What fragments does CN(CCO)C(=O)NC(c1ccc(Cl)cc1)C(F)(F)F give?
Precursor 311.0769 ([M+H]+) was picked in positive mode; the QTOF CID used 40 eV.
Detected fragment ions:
-----
76.076(205),
143.006(504),
193.003(999)
-----
Ion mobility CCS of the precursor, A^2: 167.7
